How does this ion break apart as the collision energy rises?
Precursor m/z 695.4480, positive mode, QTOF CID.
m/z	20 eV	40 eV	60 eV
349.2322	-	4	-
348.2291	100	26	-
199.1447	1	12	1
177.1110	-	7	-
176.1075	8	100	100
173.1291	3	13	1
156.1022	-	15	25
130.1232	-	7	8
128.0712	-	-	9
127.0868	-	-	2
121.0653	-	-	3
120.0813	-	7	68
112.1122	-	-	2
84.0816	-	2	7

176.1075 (C11H14NO+) becomes the base peak at high energy, while 348.2291 (C19H30N3O3+) holds that role at low energy.
adduct	[2M+H]+
formula	C19H29N3O3
smiles	c1cc(C(C)NC(=O)N2CCC(OCC)CC2)ccc1NC(=O)CC
